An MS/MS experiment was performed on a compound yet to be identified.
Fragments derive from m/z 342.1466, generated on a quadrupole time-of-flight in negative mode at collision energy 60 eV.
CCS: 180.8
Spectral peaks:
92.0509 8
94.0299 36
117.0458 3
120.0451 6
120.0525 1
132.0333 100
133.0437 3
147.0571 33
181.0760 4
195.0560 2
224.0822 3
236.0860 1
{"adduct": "[M-H]-", "neutral_mass": "343.1532", "precursor_ion": "C18H20N3O4-", "fragments": "224.0822 C13H10N3O-, 147.0571 C8H7N2O-, 132.0333 C7H4N2O-, 120.0451 C7H6NO-, 94.0299 C5H4NO-, 92.0509 C6H6N-", "formula": "C18H21N3O4", "rdbe": "10", "groups": "amide, methoxy, benzene ring, pyridine", "smiles": "COCCn1cc(C(=O)Nc2ccccc2N(C)C(C)=O)ccc1=O"}
